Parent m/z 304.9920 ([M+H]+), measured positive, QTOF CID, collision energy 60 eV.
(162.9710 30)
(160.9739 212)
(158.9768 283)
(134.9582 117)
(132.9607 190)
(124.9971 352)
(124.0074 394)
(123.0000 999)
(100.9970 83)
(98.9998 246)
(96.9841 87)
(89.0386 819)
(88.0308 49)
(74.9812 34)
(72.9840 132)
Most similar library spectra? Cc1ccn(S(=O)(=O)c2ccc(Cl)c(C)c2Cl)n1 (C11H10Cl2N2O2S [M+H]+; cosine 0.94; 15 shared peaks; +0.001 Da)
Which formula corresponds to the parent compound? C11H10Cl2N2O2S
Enter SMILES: Cc1ccn(S(=O)(=O)c2cc(Cl)c(Cl)cc2C)n1
